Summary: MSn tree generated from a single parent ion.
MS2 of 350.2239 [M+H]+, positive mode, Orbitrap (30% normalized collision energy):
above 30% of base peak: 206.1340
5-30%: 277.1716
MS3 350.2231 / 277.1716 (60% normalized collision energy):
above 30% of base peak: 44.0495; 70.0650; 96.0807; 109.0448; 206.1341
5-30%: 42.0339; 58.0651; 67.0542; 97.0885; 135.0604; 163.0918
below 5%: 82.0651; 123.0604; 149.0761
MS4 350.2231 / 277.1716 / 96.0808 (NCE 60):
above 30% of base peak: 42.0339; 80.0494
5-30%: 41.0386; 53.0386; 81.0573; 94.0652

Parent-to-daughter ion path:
C19H29FN3O2+, minus C3H7NO gives C16H22FN2O+, minus C10H12FNO gives C6H10N+
FORMULA: C19H28FN3O2
SMILES: CC(NC(=O)CN1CCC(Cc2cccc(F)c2)CC1)C(=O)N(C)C
